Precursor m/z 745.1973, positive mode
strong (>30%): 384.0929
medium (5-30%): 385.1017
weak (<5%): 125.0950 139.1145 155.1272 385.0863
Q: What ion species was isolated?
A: [2M+Na]+
Q: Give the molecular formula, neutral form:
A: C18H14F3N3O2
Q: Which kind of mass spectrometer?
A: Bruker timsTOF Pro 2
Q: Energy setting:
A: 60 eV
Q: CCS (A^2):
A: 273.3
